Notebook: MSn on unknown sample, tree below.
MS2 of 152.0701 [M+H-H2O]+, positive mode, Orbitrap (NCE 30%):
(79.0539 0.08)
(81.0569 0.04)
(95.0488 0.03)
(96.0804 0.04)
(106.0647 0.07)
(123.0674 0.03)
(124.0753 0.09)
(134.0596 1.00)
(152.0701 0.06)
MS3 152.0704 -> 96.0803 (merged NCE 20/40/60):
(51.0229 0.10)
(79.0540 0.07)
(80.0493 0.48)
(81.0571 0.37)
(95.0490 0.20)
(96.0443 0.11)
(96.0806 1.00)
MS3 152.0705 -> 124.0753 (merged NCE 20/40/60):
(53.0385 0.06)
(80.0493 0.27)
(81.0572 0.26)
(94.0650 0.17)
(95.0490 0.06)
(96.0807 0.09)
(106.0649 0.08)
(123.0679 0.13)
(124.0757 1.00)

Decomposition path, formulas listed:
C8H10NO2+ -(C2O2)-> C6H10N+
C8H10NO2+ -(CO)-> C7H10NO+
Q: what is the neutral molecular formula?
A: C8H11NO3
Q: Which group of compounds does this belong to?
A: Organoheterocyclic compounds > Pyridines and derivatives > Pyridoxines
Q: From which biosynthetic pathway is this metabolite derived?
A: Alkaloids; Nicotinic acid alkaloids
Q: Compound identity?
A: pyridoxine
Q: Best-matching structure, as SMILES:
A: c1nc(C)c(O)c(CO)c1CO
